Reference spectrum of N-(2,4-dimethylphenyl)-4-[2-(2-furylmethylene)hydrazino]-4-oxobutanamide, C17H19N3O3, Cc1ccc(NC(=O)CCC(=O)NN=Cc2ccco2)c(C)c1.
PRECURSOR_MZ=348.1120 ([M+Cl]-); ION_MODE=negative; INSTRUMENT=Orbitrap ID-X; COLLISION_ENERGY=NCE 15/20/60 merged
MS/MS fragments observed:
mz: 202.086, int: 100 | mz: 312.134, int: 68 | mz: 109.040, int: 41 | mz: 174.091, int: 14 | mz: 191.045, int: 5 | mz: 81.045, int: 5 | mz: 156.081, int: 5 | mz: 120.081, int: 4 | mz: 348.111, int: 3
